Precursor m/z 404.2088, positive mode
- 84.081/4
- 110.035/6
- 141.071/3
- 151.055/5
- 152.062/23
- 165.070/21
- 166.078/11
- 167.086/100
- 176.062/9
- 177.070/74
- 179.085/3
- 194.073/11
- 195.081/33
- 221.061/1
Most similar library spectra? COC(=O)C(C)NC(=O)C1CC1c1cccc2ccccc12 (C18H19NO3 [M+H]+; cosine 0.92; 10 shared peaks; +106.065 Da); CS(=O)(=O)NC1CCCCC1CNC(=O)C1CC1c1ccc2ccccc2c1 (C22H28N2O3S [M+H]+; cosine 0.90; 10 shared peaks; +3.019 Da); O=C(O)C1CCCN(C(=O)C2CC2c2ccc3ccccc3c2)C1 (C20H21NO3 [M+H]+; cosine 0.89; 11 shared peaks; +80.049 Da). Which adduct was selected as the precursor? [M+H]+. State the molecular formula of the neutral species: C23H25N5O2. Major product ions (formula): 195.081 C14H11O+, 177.070 C14H9+, 167.086 C13H11+. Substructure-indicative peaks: 84.081 = tetrahydropyridinium (piperidine type). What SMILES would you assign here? NC(=O)c1ncn(C2CCN(C(=O)C3CC3c3ccc4ccccc4c3)CC2)c1N. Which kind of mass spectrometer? Bruker timsTOF Pro 2. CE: 60 eV. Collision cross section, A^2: 191.2.
